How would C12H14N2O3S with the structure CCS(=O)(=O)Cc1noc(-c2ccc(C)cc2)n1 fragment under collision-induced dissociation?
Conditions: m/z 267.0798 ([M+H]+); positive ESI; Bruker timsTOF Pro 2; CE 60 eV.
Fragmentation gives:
65.039 6
91.055 100 C7H7+
117.057 4
118.065 3
119.050 29
142.065 4
CCS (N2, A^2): 156.9
